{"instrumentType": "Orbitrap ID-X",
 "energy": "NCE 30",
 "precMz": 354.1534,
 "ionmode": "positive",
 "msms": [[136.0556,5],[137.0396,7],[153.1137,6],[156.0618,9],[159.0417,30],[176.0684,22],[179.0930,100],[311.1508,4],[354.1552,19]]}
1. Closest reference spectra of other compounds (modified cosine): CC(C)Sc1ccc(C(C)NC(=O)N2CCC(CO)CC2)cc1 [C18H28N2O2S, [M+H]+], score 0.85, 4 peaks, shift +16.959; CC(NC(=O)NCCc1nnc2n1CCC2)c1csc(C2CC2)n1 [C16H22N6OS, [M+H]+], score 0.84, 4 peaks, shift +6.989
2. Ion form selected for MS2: [M+H]+
3. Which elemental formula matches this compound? C16H18F3N5O
4. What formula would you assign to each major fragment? 179.0930 C8H11N4O+, 176.0684 C8H9F3N+, 159.0417 C8H6F3+, 156.0618 C8H8F2N+, 153.1137 C7H13N4+, 136.0556 C8H7FN+
5. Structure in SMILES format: CN1CCn2nc(NC(=O)NCc3ccccc3C(F)(F)F)cc2C1
